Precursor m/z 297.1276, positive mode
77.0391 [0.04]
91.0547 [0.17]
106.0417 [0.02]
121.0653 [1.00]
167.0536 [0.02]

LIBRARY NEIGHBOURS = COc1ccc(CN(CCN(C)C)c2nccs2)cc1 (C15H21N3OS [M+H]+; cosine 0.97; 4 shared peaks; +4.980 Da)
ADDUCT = [M+H]+
NEUTRAL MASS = 296.1195
CANDIDATE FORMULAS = C12H14F2N6O (+2.1 ppm), C14H20N2O3S (+2.9 ppm), C10H19F2N4O2P (-3.5 ppm), C12H17FN6S (-5.5 ppm); 32 CHNOPSFCl formulas within 10 ppm
FORMULA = C14H20N2O3S
DIAGNOSTIC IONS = 91.0547 = benzyl/tropylium, 77.0391 = phenyl
GROUPS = amide, imide, methoxy, urea, thioether, benzene ring
SMILES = CCCNC(=O)NC(=O)CSCc1cccc(OC)c1
NAME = 1-(2-{[(3-methoxyphenyl)methyl]sulfanyl}acetyl)-3-propylurea
INSTRUMENT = Bruker timsTOF Pro 2
COLLISION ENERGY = 40 eV
CCS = 160.6
